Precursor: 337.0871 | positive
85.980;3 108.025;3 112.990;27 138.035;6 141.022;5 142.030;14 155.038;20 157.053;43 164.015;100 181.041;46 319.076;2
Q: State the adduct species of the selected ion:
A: [M+H]+
Q: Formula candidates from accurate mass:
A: C15H14ClFN4O2 (+2.7 ppm), C13H18F2N2O2S2 (+6.1 ppm), C9H21O11P (-6.9 ppm), C13H18FO7P (+7.2 ppm); 104 CHNOPSFCl formulas within 10 ppm
Q: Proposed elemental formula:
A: C15H14ClFN4O2
Q: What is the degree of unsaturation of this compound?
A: 10
Q: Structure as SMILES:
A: CC(C)c1ncc(Cl)c(C(=O)Nc2ccc(C(N)=O)c(F)c2)n1
Q: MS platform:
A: Bruker timsTOF Pro 2
Q: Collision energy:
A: 40 eV
Q: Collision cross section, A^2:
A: 182.5
